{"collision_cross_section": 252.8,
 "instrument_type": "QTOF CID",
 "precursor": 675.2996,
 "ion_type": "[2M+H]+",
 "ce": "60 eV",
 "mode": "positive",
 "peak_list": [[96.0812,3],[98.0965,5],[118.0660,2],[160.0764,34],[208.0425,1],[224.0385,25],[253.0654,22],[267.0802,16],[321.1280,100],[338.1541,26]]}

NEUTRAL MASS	337.1460
FORMULA	C16H23N3O3S
FRAGMENTS	224.0385 C10H10NO3S+, 160.0764 C10H10NO+, 98.0965 C6H12N+, 96.0812 C6H10N+
SMILES	S(=O)(=O)(c1ccc2c(c1)N(C(C)=O)CC2)N1CCCCC1CN
